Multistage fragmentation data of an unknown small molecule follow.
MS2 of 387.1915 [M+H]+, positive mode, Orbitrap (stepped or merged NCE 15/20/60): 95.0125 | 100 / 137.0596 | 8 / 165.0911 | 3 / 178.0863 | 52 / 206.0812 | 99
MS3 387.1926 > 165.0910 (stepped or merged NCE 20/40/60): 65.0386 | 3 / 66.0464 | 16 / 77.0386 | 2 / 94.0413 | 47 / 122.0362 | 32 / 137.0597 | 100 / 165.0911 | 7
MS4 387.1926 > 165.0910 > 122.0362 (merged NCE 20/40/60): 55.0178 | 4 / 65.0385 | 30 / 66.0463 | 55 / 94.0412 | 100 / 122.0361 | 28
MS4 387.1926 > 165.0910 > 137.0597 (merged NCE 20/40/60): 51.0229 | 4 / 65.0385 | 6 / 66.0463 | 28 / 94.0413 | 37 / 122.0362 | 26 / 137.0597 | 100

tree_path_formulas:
C21H27N2O5+ -(C11H14N2O3)-> C10H13O2+ -(C3H7)-> C7H6O2+
C21H27N2O5+ -(C11H14N2O3)-> C10H13O2+ -(C2H4)-> C8H9O2+
Formula: C21H26N2O5
Smiles: O(CC)c1ccc(CNC(=O)C2CCCCN2C(=O)c2ccco2)cc1OC
